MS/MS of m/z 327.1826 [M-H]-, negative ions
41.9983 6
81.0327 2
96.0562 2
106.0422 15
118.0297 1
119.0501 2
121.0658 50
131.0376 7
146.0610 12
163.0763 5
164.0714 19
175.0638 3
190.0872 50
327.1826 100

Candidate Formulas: C18H24N4O2 (-0.2 ppm), C14H29FO7 (+0.4 ppm), C13H24F4N4O (+3.8 ppm), C15H30F2O3S (+4.6 ppm); 16 CHNOPSFCl formulas within 5 ppm
Formula: C18H24N4O2
Diagnostic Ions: 41.9983 = cyanate
Smiles: C1CC(NC(=O)c2cc(CC)ccc2O)CCN1c1nccn1C
Instrument: Orbitrap ID-X, MSn scans merged into one pseudo-MS2
Collision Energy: NCE 20/40/45/60 merged
